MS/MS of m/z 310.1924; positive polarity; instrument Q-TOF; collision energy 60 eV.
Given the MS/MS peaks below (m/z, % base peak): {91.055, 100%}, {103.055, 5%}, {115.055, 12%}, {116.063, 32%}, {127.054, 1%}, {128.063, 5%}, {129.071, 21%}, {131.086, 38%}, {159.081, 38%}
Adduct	[M+H]+
Formula	C19H23N3O
Smiles	O=C(c1ccc2c(c1)CCCC2)N1CCCC(c2ccn[nH]2)C1
